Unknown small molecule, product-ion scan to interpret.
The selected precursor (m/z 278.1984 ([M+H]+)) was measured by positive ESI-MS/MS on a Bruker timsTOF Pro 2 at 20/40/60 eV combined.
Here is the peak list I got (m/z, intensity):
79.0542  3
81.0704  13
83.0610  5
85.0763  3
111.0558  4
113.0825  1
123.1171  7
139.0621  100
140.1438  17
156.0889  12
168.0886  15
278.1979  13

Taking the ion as [M+H]+, the neutral mass is 278.1984 - 1.0073 = 277.1911 Da.
Considering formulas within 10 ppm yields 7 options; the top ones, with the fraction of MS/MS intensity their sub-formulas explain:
C11H24FN5O2 -1.0 ppm, 26%
C14H23N5O +3.1 ppm, 100%
C14H31NS2 +4.8 ppm, 73%
C11H27N5OS -9.0 ppm, 26%
With C14H23N5O, the peak at m/z 156.0889 becomes C5H10N5O+; with C14H31NS2 it stays unassigned.
C14H23N5O was retained as the molecular formula: +3.1 ppm, RDBE 6, best fragment agreement.
Observed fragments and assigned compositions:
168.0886 C6H10N5O+, loss of C8H14
156.0889 C5H10N5O+, loss of C9H14
140.1438 C9H18N+, loss of C5H6N4O
139.0621 C5H7N4O+, loss of C9H17N
81.0704 C6H9+, loss of C8H15N5O
Fragment-to-structure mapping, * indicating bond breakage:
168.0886 *C(*)NC(=O)Nc1nnn(C)c1C
156.0889 *NC(=O)Nc1nnn(C)c1C
140.1438 *NC1CC1C1CCCCC1
139.0621 *C(=O)Nc1nnn(C)c1C
Best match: 3-(2-cyclohexylcyclopropyl)-1-(1,5-dimethyl-1H-1,2,3-triazol-4-yl)urea (C14H23N5O), SMILES Cc1c(NC(=O)NC2CC2C2CCCCC2)nnn1C
